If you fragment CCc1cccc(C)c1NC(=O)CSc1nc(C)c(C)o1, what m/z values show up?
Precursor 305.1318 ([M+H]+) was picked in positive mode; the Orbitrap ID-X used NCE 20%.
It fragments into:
142.0320 → 23
170.0270 → 100
287.1214 → 10
305.1316 → 45
